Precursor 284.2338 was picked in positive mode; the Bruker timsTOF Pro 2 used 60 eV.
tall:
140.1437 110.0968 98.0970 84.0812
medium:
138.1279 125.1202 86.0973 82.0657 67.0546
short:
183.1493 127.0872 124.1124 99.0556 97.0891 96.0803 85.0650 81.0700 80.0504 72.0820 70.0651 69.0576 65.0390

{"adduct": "[M+H]+", "neutral_mass": "283.2260", "precursor_ion": "C15H30N3O2+", "formula": "C15H29N3O2", "rdbe": "3", "groups": "tertiary amine; urea; piperidine", "smiles": "CC(C)CN1CCC(NC(=O)NC2CCOCC2)CC1", "name": "3-[1-(2-methylpropyl)piperidin-4-yl]-1-(oxan-4-yl)urea"}
